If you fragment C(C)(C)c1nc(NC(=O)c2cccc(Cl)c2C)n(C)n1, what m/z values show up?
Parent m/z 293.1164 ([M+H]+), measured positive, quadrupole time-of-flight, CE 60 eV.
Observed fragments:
strong (>30%): 125.016
medium (5-30%): 89.040 99.001 153.012
CCS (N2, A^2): 172.7
